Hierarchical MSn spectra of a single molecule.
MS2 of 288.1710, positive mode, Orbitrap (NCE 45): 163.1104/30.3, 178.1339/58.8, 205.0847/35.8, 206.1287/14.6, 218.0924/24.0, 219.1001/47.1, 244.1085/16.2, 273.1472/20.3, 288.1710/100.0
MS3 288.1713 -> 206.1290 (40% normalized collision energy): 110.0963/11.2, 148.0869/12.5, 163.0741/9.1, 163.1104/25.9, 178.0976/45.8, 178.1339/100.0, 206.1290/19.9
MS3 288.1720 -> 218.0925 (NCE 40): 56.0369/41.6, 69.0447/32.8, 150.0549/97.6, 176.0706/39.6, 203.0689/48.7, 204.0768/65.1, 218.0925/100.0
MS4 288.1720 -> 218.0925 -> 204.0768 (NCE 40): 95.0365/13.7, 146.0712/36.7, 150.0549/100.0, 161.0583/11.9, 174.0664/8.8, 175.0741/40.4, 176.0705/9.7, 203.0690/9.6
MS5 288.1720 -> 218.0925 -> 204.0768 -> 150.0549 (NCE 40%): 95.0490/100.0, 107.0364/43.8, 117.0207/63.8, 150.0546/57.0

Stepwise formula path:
C16H22N3O2+ -(C5H6O)-> C11H16N3O+
C16H22N3O2+ -(C5H10)-> C11H12N3O2+ -(CH2)-> C10H10N3O2+ -(C2H2N2)-> C8H8NO2+
Q: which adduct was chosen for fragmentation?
[M+H]+
What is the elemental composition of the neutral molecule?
C16H21N3O2
Give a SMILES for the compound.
COc1ccc(-c2nnc3n2CCCCCC3)c(OC)c1
